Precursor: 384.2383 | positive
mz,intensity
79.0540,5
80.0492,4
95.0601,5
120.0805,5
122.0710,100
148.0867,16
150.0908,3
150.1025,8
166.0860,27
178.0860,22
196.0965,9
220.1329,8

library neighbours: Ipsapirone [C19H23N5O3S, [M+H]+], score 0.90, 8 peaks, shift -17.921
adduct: [M+H]+
candidate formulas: C20H33NO6 (+0.6 ppm), C17H34FNO7 (-2.4 ppm), C21H29N5O2 (-2.9 ppm); 18 CHNOPSFCl formulas within 5 ppm
formula: C21H29N5O2
fragments: 220.1329 C13H18NO2+, 178.0860 C10H12NO2+, 166.0860 C9H12NO2+, 148.0867 C8H10N3+, 122.0710 C6H8N3+
class: Organoheterocyclic compounds > Diazinanes > Piperazines
name: Tandospirone
smiles: O=C1C2C3CCC(C3)C2C(=O)N1CCCCN1CCN(c2ncccn2)CC1
instrument: Orbitrap ID-X
collision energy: NCE 60
